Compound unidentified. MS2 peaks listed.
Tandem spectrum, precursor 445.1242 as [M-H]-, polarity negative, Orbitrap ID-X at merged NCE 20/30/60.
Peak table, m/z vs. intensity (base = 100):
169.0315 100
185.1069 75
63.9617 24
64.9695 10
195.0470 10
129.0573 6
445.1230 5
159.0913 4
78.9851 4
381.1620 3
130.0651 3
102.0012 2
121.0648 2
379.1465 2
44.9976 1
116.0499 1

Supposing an [M-H]- ion, M works out to 445.1242 + 1.0073 = 446.1315 Da.
Formula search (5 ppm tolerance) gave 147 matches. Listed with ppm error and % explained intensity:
C22H23FN2O5S +0.7 ppm, 98%
C19H28Cl2N4O2S +1.1 ppm, 99%
C22H26N2O4S2 -4.3 ppm, 100%
Result: C22H26N2O4S2 (-4.3 ppm, RDBE 11). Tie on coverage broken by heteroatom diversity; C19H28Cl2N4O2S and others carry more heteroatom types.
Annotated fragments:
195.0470 C10H11O2S-, loss of C12H14N2O2S
185.1069 C12H13N2-, loss of C10H12O4S2
169.0315 C8H9O2S-, loss of C14H16N2O2S
159.0913 C10H11N2-, loss of C12H14O4S2
129.0573 C9H7N-, loss of C13H18NO4S2
64.9695 HO2S-, loss of C22H24N2O2S
63.9617 O2S-, loss of C22H25N2O2S
ID: CCc1ccc(S(=O)(=O)C2CS(=O)(=O)CC2NCCc2c[nH]c3ccccc23)cc1  FORMULA: C22H26N2O4S2
